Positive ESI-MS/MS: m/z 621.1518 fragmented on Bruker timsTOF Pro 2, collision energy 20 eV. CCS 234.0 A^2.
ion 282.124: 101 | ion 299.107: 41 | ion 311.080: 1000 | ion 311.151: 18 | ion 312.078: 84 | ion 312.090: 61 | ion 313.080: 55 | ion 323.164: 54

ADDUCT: [2M+H]+
FORMULA: C14H15ClN2O4
PRECURSOR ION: C28H31Cl2N4O8+
FRAGMENTS: 311.080 C14H16ClN2O4+
